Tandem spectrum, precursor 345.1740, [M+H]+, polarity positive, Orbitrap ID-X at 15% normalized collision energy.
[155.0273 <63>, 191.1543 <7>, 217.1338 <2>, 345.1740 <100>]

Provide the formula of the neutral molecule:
C18H24N4OS
What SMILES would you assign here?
CCNc1ncc(C(=O)N2CCN(c3ccccc3)CC2CC)s1
